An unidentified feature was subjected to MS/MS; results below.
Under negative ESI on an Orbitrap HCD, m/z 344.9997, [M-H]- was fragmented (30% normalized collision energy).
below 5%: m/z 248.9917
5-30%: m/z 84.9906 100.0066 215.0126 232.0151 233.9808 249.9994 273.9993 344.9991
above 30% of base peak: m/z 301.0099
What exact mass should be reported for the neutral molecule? 346.0081
Precursor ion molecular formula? C12H5ClF3N4O3-
What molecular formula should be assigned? C12H6ClF3N4O3
Compute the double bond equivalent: 10
Likely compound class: Benzimidazoles
Write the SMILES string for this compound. FC(F)(F)Oc1cc2nc(-n3cc(C(=O)O)cn3)[nH]c2cc1Cl
